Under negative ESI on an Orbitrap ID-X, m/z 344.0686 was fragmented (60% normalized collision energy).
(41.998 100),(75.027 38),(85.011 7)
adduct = [M-H]-
formula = C14H14F3N3O2S
fragments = 75.027 C3H7S-; 41.998 CNO-
diagnostic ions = 41.998 = cyanate
smiles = C(C)CSc1nnc(CNC(=O)c2cccc(C(F)(F)F)c2)o1
